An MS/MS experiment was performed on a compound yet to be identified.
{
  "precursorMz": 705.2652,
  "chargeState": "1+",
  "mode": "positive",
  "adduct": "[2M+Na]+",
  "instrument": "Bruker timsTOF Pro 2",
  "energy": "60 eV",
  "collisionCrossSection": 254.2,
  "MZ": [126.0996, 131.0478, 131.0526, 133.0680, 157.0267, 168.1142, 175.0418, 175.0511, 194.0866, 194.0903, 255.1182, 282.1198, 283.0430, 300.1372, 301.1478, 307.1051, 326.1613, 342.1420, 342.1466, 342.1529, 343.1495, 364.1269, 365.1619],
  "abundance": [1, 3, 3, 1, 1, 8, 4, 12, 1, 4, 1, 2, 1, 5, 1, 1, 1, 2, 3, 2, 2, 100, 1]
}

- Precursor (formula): C36H38N6NaO8+
- From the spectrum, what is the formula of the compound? C18H19N3O4
- RDBE: 11
- Candidate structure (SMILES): c1ccc2c(c1)C(=O)OC(C(=O)N1CCCC(c3noc(C)n3)C1)C2
